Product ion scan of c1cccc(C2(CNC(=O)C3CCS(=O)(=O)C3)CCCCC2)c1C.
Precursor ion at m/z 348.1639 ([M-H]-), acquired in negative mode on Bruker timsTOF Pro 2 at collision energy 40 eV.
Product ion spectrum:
Mass: 63.963, 64.971, 90.987, 282.186
Abund: 172, 113, 999, 78
CCS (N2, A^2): 186.7
